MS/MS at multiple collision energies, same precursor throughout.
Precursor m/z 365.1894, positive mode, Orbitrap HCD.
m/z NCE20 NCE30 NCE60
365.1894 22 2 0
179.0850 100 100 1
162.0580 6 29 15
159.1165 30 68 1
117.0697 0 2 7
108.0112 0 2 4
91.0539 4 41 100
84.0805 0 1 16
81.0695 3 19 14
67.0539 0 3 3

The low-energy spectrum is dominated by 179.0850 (C6H15N2O2S+), the high-energy spectrum by 91.0539 (C7H7+).
adduct: [M+H]+
fragments: 179.0850 C6H15N2O2S+; 162.0580 C6H12NO2S+; 159.1165 C12H15+; 91.0539 C7H7+; 84.0805 C5H10N+; 81.0695 C6H9+
formula: C19H28N2O3S
smiles: CS(=O)(=O)N1CCCC1CNC(=O)C1CCC(c2ccccc2)CC1
